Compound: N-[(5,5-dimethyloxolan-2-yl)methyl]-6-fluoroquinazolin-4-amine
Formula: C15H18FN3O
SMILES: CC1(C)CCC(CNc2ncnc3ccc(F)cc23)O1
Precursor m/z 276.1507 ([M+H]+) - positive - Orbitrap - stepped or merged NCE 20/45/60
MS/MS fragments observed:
# abundant (over 30%)
202.077 [C11H9FN3+] 276.151 [C15H19FN3O+]
# less abundant (5 to 30%)
95.085 [C7H11+] 149.051 [C8H6FN2+] 164.061 [C8H7FN3+] 175.066 [C10H8FN2+] 176.062 [C9H7FN3+] 190.077 [C10H9FN3+]
